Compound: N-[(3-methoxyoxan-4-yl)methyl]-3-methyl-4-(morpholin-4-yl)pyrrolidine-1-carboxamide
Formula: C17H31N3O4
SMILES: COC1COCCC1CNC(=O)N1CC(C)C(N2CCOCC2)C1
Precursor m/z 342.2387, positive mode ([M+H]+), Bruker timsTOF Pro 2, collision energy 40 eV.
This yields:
67.055 2 C5H7+
70.065 2 C4H8N+
82.065 3 C5H8N+
84.081 22 C5H10N+
86.061 2 C4H8NO+
88.076 6 C4H10NO+
97.065 11 C6H9O+
98.060 6 C5H8NO+
100.076 62 C5H10NO+
110.060 5 C6H8NO+
112.076 9 C6H10NO+
114.055 6 C5H8NO2+
129.103 31 C6H13N2O+
142.123 7 C8H16NO+
154.123 12 C9H16NO+
155.082 100 C7H11N2O2+
171.150 23 C9H19N2O+
189.138 4
197.129 68 C10H17N2O2+
310.214 2 C16H28N3O3+
CCS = 186.7
